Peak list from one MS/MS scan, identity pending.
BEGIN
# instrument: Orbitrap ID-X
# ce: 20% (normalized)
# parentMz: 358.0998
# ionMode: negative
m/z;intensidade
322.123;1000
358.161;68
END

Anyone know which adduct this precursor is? [M+Cl]-. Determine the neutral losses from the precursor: ClH (hydrogen chloride) to 322.123. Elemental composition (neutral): C15H21N3O3S. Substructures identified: amide; tertiary amine; sulfonamide; benzene ring; pyrrolidine. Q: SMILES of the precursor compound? CC(=O)Nc1ccc(S(=O)(=O)N2CC(N3CCCC3)C2)cc1.
